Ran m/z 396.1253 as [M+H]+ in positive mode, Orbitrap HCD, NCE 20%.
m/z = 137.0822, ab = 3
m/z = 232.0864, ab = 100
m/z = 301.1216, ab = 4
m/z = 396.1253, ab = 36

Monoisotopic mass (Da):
395.1183
MolecularFormula:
C17H22ClN5O2S
Putative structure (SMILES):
CC(NS(C)(=O)=O)c1nnc(N2CC=C(c3cccc(Cl)c3)CC2)n1C
